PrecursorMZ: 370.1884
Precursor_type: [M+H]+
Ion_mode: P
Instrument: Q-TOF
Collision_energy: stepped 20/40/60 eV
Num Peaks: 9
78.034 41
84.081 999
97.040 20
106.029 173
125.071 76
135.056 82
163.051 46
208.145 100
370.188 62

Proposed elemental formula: C19H23N5O3. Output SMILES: O=C(NCC(=O)N1CCCCC1c1nnc(C2CCC2)o1)c1cccnc1.
